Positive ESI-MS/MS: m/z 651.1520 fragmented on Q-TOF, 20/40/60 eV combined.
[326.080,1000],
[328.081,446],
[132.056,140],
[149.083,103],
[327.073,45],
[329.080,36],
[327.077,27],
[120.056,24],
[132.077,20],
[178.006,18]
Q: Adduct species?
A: [2M+H]+
Q: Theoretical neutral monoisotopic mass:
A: 325.0730
Q: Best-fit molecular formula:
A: C16H12ClN5O
Q: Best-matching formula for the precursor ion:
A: C32H25Cl2N10O2+
Q: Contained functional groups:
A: amide, benzene ring, pyridine, indole, aryl chloride
Q: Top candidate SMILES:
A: O=C(NCc1nnc2ccccn12)c1[nH]c2ccccc2c1Cl
Q: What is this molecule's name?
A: 3-chloro-N-({[1,2,4]triazolo[4,3-a]pyridin-3-yl}methyl)-1H-indole-2-carboxamide
